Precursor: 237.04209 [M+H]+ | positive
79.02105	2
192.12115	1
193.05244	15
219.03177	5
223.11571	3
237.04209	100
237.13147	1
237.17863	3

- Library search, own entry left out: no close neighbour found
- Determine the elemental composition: C11H9ClN2O2
- Formula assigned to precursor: C11H10ClN2O2+
- Identify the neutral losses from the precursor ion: H2O (water) to 219.03177; CO2 (carbon dioxide) to 193.05244
- Resolved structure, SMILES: Cc1nn(-c2ccc(Cl)cc2)cc1C(=O)O
- Instrument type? Orbitrap ID-X
- CE: NCE 20%
